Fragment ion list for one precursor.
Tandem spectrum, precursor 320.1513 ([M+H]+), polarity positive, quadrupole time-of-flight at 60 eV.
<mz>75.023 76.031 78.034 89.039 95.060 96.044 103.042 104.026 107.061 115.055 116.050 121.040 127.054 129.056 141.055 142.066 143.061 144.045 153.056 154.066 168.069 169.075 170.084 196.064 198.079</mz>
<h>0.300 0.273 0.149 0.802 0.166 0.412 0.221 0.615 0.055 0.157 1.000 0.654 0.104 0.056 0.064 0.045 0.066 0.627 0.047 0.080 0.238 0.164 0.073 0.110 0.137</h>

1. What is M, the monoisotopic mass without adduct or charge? 319.1433
2. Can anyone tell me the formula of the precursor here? C18H18N5O+
3. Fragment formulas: 121.040 C6H5N2O+; 116.050 C8H6N+; 89.039 C7H5+
4. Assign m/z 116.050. C8H6N+
5. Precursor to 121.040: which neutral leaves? C12H13N3
6. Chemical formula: C18H17N5O
7. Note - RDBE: 13
8. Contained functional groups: amide, benzene ring, pyridine
9. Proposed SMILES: O=C(c1ccc(-n2ccnn2)cc1)N(CC1CC1)c1cccnc1
10. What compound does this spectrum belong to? N-(cyclopropylmethyl)-N-(pyridin-3-yl)-4-(1H-1,2,3-triazol-1-yl)benzamide
